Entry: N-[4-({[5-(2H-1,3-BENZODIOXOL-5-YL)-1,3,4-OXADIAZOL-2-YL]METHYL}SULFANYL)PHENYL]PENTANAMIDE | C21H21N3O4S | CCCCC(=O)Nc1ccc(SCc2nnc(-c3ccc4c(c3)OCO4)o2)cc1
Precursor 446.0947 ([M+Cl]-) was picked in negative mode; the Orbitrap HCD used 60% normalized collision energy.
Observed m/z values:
HIGH [over 30%] at m/z 96.9594 / 150.0008 / 207.0701.
